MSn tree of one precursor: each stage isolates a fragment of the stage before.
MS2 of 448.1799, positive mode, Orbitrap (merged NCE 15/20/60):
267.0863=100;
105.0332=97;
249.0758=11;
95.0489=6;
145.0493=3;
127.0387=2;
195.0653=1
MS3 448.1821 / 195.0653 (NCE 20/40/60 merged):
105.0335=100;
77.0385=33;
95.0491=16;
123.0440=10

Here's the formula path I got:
C19H30NO11+, minus C9H19NO7 gives C10H11O4+
Adduct	[M+NH4]+
Formula	C19H26O11
Smiles	O=C(OCC1OC(OC2COC(CO)C(O)C2O)C(O)C(O)C1O)c1ccccc1
